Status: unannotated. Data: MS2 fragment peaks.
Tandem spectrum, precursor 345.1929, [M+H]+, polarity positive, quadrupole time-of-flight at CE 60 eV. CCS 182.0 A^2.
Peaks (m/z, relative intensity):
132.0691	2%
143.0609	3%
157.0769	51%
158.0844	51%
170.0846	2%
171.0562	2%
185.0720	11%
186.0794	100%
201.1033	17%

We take [M+H]+, so the intact neutral weighs 345.1929 - 1.0073 = 344.1856 Da.
41 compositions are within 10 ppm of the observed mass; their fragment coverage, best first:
C18H24N4O3 +2.3 ppm, 100%
C11H21FN10O2 +6.8 ppm, 72%
C13H22F2N8O -8.3 ppm, 65%
C16H21FN8 -4.9 ppm, 46%
C18H24N4O3 (+2.3 ppm, RDBE 9) gives the best fit to the product ions.
Proposed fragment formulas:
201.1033 C12H13N2O+, loss of C6H12N2O2
186.0794 C11H10N2O+, loss of C7H15N2O2
185.0720 C11H9N2O+, loss of C7H16N2O2
158.0844 C10H10N2+, loss of C8H15N2O3
157.0769 C10H9N2+, loss of C8H16N2O3
Parts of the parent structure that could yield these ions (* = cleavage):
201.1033 *C(c1cccc(OC)c1)c1nccn1C
This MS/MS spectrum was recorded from COc1cccc(C(NC(=O)NCC2CCCO2)c2nccn2C)c1, which has the formula C18H24N4O3.
